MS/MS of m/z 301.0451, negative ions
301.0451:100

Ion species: [M-H]-
Formulas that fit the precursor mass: C15H11FN2O2S (-0.5 ppm), C11H14ClF3O4 (-3.0 ppm), C12H12F2N2O3S (-4.3 ppm); 33 CHNOPSFCl formulas within 5 ppm
Molecular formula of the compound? C15H11FN2O2S
State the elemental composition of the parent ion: C15H10FN2O2S-
Instrument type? Orbitrap ID-X
Energy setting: NCE 20%
